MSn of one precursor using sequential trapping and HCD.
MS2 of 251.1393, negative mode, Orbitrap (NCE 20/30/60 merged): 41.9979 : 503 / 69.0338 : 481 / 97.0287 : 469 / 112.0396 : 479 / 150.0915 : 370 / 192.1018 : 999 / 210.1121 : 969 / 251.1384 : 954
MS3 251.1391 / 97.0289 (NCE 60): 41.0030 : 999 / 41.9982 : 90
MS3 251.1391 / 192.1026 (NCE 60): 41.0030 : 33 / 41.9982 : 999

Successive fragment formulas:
C13H19N2O3-, minus C8H14N2O gives C5H5O2-
C13H19N2O3-, minus C2H5NO gives C11H14NO2-
Q: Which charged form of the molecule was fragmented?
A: [M-H]-
Q: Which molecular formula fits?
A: C13H20N2O3
Q: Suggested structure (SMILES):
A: Cc1noc(C)c1CC(=O)NC1(CO)CCCC1
